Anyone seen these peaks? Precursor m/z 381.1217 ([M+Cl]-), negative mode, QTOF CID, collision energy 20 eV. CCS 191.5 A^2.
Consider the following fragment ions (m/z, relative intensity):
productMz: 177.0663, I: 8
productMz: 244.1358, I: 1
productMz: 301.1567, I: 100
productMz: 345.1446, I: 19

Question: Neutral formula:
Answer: C18H22N2O5
Question: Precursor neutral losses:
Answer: ClH (hydrogen chloride) to 345.1446
Question: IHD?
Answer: 9
Question: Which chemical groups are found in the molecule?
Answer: carboxylic acid; amide; lactam; benzene ring
Question: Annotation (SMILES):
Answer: CN1C(=O)COc2ccc(NC(=O)C3(C(=O)O)C(C)(C)C3(C)C)cc21
